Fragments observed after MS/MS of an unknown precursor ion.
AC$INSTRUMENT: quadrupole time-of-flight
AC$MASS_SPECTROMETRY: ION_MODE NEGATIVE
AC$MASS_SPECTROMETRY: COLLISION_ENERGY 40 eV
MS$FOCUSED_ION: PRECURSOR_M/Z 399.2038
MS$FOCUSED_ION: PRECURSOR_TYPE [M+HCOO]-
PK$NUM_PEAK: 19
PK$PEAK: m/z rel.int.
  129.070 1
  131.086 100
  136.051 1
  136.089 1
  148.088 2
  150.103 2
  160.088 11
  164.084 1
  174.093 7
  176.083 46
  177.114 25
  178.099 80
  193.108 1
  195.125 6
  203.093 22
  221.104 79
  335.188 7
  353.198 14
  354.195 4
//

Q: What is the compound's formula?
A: C20H26N4O2
Q: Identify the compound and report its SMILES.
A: Cc1ccc(C=CCC(=O)NCC2CC(c3nnc(C)[nH]3)CC2O)cc1
